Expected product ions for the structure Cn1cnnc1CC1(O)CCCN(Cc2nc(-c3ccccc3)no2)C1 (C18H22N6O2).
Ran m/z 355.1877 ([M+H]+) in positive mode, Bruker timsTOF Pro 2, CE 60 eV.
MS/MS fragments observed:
large (> 30 %)	98.0718 [C4H8N3+], 112.0764 [C6H10NO+]
medium (5–30 %)	84.0810 [C5H10N+], 94.0655 [C6H8N+], 108.0817 [C7H10N+], 109.0887 [C7H11N+], 110.0717 [C5H8N3+], 124.0512 [C5H6N3O+], 131.0611 [C8H7N2+], 135.0914 [C8H11N2+], 148.0877 [C8H10N3+], 162.1027 [C9H12N3+], 166.0982 [C8H12N3O+], 178.0972 [C9H12N3O+], 191.1299 [C10H15N4+]
small (≤ 5 %)	96.0560 [C4H6N3+]
